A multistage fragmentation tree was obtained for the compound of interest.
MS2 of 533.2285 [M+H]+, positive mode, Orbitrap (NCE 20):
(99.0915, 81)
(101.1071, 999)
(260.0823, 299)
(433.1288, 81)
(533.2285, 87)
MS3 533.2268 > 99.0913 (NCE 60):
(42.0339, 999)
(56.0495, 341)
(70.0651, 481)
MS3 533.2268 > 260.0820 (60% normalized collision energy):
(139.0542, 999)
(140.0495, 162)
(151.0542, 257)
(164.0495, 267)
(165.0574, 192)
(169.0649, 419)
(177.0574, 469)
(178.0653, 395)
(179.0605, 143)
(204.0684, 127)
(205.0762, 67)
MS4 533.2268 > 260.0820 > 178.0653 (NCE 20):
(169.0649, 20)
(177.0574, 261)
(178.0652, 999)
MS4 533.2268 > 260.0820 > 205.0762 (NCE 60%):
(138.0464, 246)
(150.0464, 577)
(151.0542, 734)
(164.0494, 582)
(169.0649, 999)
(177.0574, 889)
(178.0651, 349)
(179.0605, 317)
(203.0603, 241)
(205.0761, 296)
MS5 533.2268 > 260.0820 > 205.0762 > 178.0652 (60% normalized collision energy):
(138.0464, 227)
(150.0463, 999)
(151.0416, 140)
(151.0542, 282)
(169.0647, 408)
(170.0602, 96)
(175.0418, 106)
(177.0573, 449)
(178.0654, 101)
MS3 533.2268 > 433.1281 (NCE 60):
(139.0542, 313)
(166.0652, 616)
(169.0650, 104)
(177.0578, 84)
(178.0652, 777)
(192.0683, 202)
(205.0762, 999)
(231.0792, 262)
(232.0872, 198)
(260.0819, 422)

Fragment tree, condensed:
C29H28F3N6O+ -(C24H17F3N4O)-> C5H11N2+
C29H28F3N6O+ -(C13H18F3N3)-> C16H10N3O+ -(C2HNO)-> C14H9N2+ -(CHN)-> C13H8N+
C29H28F3N6O+ -(C5H12N2)-> C24H16F3N4O+
formula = C29H27F3N6O
smiles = Cc1ccc(C(=O)Nc2ccc(CN3CCN(C)CC3)c(C(F)(F)F)c2)cc1C#Cc1cnc2ccnn2c1
